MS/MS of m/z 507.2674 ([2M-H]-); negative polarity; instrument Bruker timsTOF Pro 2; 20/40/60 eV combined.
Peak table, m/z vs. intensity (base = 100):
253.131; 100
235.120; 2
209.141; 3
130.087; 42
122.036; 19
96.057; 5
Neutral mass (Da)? 254.1379. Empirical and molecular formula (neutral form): C11H18N4O3. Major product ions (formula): 253.131 C11H17N4O3-, 130.087 C6H12NO2-, 122.036 C5H4N3O-. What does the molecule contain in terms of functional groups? carboxylic acid, amide. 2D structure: Cc1n[nH]c(CC(=O)NC(CC(C)C)C(=O)O)n1.
